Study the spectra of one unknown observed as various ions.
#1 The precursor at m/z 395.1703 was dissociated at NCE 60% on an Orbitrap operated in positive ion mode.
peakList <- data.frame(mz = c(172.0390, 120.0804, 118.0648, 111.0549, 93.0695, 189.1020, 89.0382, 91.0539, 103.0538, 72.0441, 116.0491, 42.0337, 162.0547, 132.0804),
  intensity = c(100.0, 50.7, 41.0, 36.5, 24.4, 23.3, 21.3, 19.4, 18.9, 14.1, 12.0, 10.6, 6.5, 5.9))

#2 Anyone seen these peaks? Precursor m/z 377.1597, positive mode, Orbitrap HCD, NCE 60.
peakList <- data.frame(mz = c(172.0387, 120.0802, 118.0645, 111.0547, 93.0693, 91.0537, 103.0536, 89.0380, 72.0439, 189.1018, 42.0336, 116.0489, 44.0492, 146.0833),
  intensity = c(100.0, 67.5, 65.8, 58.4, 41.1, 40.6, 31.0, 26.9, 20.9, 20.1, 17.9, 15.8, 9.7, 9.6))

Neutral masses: 394.1630 from 395.1703 as [M+H]+, 394.1630 from 377.1597 as [M+H-H2O]+.
{"formula": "C21H22N4O4", "fragments": "from the [M+H-H2O]+ precursor, 172.0387 C10H6NO2+, 120.0802 C8H10N+, 118.0645 C8H8N+, 111.0547 C5H7N2O+, 93.0693 C7H9+", "smiles": "Cn1cc2c(n1)C(O)CC1(CCN(C(=O)c3ccc(-c4cnco4)cc3)CC1)O2"}
